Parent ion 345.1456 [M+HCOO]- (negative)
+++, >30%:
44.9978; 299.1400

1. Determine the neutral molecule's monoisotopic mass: 300.1474
2. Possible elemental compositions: C17H20N2O3 (0.0 ppm), C9H24N4O5S (+2.2 ppm), C12H20F4N2O2 (+4.4 ppm); 15 CHNOPSFCl formulas within 5 ppm
3. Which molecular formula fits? C17H20N2O3
4. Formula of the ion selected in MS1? C18H21N2O5-
5. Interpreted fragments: 299.1400 C17H19N2O3-
6. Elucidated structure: COc1ccc2nccc(C(=O)NCC3CCOCC3)c2c1
7. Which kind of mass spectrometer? Orbitrap ID-X
8. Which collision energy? NCE 20
